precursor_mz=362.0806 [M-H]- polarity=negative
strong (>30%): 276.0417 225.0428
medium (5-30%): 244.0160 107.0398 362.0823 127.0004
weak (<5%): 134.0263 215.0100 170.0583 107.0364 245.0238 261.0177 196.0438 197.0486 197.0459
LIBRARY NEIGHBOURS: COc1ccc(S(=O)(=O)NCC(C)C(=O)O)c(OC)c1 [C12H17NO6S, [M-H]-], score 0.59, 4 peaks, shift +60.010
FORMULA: C18H18ClNO5
PRECURSOR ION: C18H17ClNO5-
FRAGMENTS: 134.0263 C7H4NO2-; 107.0398 C6H5NO-
GROUPS: carboxylic acid, amide, methoxy, benzene ring, aryl chloride
SMILES: c1cc(NC(=O)c2c(Cl)cccc2OC)ccc1OCCCC(=O)O
NAME: 4-[4-(2-chloro-6-methoxybenzamido)phenoxy]butanoic acid
INSTRUMENT: Bruker timsTOF Pro 2
COLLISION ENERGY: 20/40/60 eV combined
CCS: 176.5
